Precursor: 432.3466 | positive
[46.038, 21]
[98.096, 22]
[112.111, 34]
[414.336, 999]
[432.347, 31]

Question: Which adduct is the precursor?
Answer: [M+H]+
Question: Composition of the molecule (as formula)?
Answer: C27H45NO3
Question: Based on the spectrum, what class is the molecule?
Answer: Steroidal alkaloids
Question: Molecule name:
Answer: Isoverticine
Question: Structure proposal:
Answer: CC1CCC2N(C1)CC1C3CC4C(CC(O)C5CC(O)CCC54C)C3CCC1C2(C)O
Question: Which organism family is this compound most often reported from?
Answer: Liliaceae
Question: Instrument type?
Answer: Orbitrap ID-X
Question: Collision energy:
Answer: NCE 60%
